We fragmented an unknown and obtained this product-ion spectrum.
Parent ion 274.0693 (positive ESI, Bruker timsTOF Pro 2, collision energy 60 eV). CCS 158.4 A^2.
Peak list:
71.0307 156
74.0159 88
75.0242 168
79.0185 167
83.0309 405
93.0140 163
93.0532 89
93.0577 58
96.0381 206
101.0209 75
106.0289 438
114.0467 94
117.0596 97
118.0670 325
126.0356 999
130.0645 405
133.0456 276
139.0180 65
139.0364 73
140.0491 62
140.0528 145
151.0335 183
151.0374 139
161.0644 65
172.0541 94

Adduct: [M+H]+
Formula: C12H10F3NO3
Smiles: FC1(F)CC(C(=O)Nc2ccc(C(=O)O)cc2F)C1
Name: 4-(3,3-difluorocyclobutaneamido)-3-fluorobenzoic acid
